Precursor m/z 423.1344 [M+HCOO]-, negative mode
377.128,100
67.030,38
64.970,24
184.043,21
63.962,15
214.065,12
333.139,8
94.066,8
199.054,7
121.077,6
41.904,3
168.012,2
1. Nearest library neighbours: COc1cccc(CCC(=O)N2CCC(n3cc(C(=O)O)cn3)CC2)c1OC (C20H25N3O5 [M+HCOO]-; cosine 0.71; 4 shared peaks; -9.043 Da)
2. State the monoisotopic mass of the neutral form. 378.1362
3. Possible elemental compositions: C17H22N4O4S (+0.1 ppm), C11H28Cl2N6O2S (-2.5 ppm), C14H28F2O5S2 (+4.2 ppm); 66 CHNOPSFCl formulas within 5 ppm
4. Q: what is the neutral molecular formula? C17H22N4O4S
5. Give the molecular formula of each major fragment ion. 377.128 C17H21N4O4S-; 333.139 C16H21N4O2S-; 214.065 C8H12N3O2S-; 199.054 C8H11N2O2S-; 184.043 C8H10NO2S-; 67.030 C3H3N2-; 64.970 HO2S-; 63.962 O2S-
6. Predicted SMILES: CN(C)c1cccc(S(=O)(=O)N2CCCC(n3cc(C(=O)O)cn3)C2)c1
7. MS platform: Orbitrap ID-X, MSn scans merged into one pseudo-MS2
8. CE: merged NCE 15/20/40/60
